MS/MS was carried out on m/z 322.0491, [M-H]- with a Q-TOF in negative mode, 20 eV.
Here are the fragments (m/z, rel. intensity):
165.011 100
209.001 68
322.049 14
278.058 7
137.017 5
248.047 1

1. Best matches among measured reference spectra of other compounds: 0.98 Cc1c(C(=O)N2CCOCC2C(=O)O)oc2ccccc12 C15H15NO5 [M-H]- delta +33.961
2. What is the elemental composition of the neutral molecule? C15H14ClNO5
3. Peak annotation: 278.058 C14H13ClNO3-, 165.011 C9H6ClO-, 137.017 C8H6Cl-
4. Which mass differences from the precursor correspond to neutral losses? CO2 (carbon dioxide) to 278.058
5. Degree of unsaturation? 9
6. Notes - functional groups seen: carboxylic acid; amide; benzene ring; morpholine; furan; aryl chloride
7. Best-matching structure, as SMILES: Cc1c(C(=O)N2CCOCC2C(=O)O)oc2c(Cl)cccc12
